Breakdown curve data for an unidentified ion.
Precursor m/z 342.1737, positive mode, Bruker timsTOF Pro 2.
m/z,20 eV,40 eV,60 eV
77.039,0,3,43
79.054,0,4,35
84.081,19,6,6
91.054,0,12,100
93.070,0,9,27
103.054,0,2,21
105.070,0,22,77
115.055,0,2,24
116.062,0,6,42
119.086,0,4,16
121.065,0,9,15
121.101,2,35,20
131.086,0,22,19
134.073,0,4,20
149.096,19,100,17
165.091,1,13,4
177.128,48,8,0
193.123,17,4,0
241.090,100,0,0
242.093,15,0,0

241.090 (C12H17O3S+) rules the low-energy spectrum, and 91.054 (C7H7+) rules the high-energy one.
Question: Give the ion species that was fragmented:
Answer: [M+H]+
Question: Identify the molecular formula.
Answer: C17H27NO4S
Question: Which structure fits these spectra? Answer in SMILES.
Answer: CCOc1cc(C)c(S(=O)(=O)NCC2CCCO2)cc1C(C)C
Question: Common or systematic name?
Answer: 4-ethoxy-2-methyl-N-[(oxolan-2-yl)methyl]-5-(propan-2-yl)benzene-1-sulfonamide
